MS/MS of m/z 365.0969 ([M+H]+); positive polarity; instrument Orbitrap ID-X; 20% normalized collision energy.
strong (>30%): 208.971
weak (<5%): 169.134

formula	C16H21BrN4O
groups	amide, secondary amine, pyridine, piperidine, imidazole, aryl bromide
smiles	CC(=O)N1CCCC(CNCc2cnc3ccc(Br)cn23)C1
